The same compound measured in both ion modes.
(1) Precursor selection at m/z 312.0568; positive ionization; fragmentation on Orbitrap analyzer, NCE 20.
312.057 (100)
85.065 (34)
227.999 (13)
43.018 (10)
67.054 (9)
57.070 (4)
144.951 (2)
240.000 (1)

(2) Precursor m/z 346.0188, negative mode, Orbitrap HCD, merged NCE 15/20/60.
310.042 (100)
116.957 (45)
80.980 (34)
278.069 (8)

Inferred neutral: 311.0495 from 312.0568 as [M+H]+; 311.0494 from 346.0188 as [M+Cl]-
Question: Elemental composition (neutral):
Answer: C13H14ClN3O2S
Question: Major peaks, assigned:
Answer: from the [M+Cl]- precursor, 310.042 C13H13ClN3O2S-, 116.957 C4H2ClS-, 80.980 C4HS-
Question: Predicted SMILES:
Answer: O=C(Nc1cnn(CC2CCCO2)c1)c1ccc(Cl)s1
